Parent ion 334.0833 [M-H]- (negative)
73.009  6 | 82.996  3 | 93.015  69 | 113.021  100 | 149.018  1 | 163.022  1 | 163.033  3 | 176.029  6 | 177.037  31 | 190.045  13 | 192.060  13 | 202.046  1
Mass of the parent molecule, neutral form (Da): 335.0904. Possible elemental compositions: C16H15F2N3OS (+0.6 ppm), C13H22ClN3OS2 (+3.9 ppm), C10H15ClF5N5 (-9.1 ppm); 81 CHNOPSFCl formulas within 10 ppm. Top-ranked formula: C16H15F2N3OS. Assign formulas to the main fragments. 192.060 C9H10N3S-, 113.021 C6H3F2-, 93.015 C6H2F-. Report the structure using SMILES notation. OCCn1nc(-c2cccs2)cc1NCc1cc(F)ccc1F. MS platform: Bruker timsTOF Pro 2. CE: 40 eV. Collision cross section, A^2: 178.8.
